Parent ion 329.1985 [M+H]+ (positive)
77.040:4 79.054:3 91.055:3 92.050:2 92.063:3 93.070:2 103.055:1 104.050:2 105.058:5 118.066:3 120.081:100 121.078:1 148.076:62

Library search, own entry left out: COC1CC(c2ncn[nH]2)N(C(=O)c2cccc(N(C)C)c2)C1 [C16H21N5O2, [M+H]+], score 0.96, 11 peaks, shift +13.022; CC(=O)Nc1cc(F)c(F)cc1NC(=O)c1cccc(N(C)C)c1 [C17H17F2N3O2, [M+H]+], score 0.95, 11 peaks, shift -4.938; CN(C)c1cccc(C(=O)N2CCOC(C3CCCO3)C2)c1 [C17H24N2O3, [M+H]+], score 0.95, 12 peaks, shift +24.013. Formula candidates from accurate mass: C11H24N10S (+1.9 ppm), C18H24N4O2 (+4.0 ppm), C14H30ClFN2O3 (-5.1 ppm); 27 CHNOPSFCl formulas within 10 ppm. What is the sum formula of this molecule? C18H24N4O2. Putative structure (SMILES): Cc1cc(CN2CCN(C(=O)c3cccc(N(C)C)c3)CC2)no1. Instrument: Bruker timsTOF Pro 2. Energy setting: 40 eV.
